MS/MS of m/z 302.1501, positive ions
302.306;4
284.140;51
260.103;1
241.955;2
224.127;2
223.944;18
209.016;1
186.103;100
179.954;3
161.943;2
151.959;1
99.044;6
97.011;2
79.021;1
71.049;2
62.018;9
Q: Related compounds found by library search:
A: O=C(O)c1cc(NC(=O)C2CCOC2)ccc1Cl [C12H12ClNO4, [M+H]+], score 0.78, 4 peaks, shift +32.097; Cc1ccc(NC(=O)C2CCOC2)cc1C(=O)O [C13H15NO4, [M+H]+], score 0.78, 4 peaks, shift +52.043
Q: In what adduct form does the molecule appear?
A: [M+H]+
Q: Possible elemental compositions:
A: C8H21ClFN7O2 (-0.3 ppm), C16H19N3O3 (+0.6 ppm), C13H23ClF3NO (+2.6 ppm), C11H19F4N3O2 (+4.9 ppm); 16 CHNOPSFCl formulas within 5 ppm
Q: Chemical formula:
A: C16H19N3O3
Q: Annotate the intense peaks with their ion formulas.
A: 284.140 C16H18N3O2+; 186.103 C11H12N3+; 99.044 C5H7O2+
Q: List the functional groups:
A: amide, alcohol, benzene ring, pyrazole
Q: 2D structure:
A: O=C(NCC(O)c1ccc(-n2cccn2)cc1)C1CCOC1
Q: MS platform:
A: Orbitrap ID-X
Q: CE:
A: NCE 20%
